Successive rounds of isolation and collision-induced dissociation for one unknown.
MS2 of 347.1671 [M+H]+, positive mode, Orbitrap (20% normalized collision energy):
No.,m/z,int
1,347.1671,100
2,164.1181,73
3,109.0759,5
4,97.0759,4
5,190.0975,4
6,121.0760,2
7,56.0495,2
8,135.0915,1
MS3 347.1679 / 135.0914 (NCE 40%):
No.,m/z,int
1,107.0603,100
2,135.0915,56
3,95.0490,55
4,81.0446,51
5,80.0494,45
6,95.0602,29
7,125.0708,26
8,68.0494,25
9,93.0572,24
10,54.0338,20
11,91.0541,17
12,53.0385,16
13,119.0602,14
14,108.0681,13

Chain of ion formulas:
C18H21F2N4O+, minus C10H10F2N2O gives C8H11N2+
- Top-ranked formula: C18H20F2N4O
- Compound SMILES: O=C(NC(c1ccccc1)C(F)F)N1CCn2nc(C3CC3)cc2C1
